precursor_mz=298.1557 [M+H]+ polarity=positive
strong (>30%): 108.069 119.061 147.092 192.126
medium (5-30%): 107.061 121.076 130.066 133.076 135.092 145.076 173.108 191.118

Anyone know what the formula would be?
C17H19N3O2
Assign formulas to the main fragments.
192.126 C11H16N2O+; 147.092 C9H11N2+; 119.061 C7H7N2+
What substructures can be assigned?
alcohol; aniline nitrogen; nitrile; benzene ring; piperidine; furan
Molecular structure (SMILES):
N#Cc1ccc(CNc2ccccc2N2CCC(O)CC2)o1
Which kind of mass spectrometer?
Bruker timsTOF Pro 2
Collision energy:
40 eV
CCS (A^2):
165.7
